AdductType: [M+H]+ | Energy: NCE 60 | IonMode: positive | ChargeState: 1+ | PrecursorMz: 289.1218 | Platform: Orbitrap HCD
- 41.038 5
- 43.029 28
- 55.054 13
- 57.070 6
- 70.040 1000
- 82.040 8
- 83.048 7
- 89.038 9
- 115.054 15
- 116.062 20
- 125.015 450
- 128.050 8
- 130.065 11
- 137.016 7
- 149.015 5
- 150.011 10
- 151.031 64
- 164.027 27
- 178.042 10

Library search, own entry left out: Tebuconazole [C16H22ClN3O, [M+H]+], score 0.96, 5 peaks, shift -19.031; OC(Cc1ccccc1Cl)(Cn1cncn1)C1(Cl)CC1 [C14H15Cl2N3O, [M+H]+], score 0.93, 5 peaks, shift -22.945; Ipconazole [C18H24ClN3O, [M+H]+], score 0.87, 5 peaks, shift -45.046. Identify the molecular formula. C15H17ClN4. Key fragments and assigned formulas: 125.015 C7H6Cl+, 70.040 C2H4N3+. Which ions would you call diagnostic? 125.015 = chlorobenzyl. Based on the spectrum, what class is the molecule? Halobenzenes. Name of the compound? Myclobutanil. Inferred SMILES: CCCCC(C#N)(Cn1cncn1)c1ccc(Cl)cc1.
